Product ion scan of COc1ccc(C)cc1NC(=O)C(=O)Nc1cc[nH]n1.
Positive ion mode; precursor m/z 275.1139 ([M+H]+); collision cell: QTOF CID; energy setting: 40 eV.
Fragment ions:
82.041|12
84.056|19
91.055|6
93.058|15
106.066|8
107.050|6
108.082|13
110.036|100
123.068|42
136.076|8
138.092|16
149.048|43
